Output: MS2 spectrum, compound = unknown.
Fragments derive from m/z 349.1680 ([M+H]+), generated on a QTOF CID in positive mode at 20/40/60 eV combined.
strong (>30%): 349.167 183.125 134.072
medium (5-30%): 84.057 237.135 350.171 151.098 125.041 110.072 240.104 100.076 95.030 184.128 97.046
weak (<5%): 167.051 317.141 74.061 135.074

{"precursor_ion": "C17H22FN4O3+", "fragments": "317.141 C16H18FN4O2+; 240.104 C12H15FNO3+; 167.051 C9H8FO2+; 125.041 C7H6FO+; 100.076 C5H10NO+; 97.046 C6H6F+; 95.030 C6H4F+; 84.057 C3H6N3+", "neutral_losses": "CH4O (methanol) to 317.141", "formula": "C17H21FN4O3", "rdbe": "9", "smiles": "[nH]1nc(C)nc1C1CC(OC)CN1C(=O)CCOc1ccc(F)cc1"}
